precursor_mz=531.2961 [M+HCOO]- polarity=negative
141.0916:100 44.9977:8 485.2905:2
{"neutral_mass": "486.2981", "formula": "C29H42O6", "precursor_ion": "C30H43O8-", "class": "Lipids and lipid-like molecules > Steroids and steroid derivatives > Pregnane steroids", "groups": "ester; ketone; alcohol; steroid-type tetracycle", "smiles": "CC12CCC(=O)C=C1CCC1C2C(O)CC2(C)C1CCC2(O)C(=O)COC(=O)CCC1CCCC1", "name": "Hydrocortisone cypionate", "instrument": "Orbitrap ID-X, MSn scans merged into one pseudo-MS2", "collision_energy": "stepped or merged NCE 15/20/40/60"}
